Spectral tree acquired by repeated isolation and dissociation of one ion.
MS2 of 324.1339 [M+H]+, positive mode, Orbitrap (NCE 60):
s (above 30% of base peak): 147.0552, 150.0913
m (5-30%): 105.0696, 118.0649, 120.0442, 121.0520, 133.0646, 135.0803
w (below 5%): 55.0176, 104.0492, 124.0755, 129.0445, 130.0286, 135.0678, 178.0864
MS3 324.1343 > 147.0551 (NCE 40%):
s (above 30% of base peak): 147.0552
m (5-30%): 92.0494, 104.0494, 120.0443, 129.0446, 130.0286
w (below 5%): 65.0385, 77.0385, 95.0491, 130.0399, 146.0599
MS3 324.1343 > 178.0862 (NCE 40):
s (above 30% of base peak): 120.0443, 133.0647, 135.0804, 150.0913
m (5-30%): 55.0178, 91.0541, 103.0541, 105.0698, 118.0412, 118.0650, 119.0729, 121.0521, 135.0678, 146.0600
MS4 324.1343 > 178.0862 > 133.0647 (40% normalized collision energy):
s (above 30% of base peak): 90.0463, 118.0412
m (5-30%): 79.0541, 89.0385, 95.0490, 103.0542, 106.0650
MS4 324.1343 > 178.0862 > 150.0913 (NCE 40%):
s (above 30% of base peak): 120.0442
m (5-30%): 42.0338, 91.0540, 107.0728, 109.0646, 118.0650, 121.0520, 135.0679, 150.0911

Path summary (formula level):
C18H18N3O3+ -(C10H11NO2)-> C8H7N2O+
C18H18N3O3+ -(C8H6N2O)-> C10H12NO2+ -(CH3NO)-> C9H9O+
C18H18N3O3+ -(C8H6N2O)-> C10H12NO2+ -(CO)-> C9H12NO+
Candidate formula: C18H17N3O3. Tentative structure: COc1ccccc1NC(=O)C(C)n1cnc2ccccc2c1=O.
